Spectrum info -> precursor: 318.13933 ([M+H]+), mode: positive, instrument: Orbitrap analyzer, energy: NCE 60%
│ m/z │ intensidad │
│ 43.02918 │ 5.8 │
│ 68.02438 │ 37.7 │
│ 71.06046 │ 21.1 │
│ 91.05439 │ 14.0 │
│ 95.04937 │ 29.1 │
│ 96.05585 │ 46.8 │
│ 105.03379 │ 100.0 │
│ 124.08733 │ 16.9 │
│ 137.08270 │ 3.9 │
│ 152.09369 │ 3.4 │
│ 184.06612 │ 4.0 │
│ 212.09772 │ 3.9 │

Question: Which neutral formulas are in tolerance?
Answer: C12H26ClFNO3P (-0.7 ppm), C16H25Cl2NO (+2.3 ppm), C15H25ClNO2P (+2.9 ppm), C15H19N5OS (+3.2 ppm), C14H21ClFN3O2 (+4.5 ppm); 21 CHNOPSFCl formulas within 5 ppm
Question: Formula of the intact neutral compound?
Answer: C15H19N5OS
Question: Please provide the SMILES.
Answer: CCNc1nc(NCC)nc(SCC(=O)c2ccccc2)n1
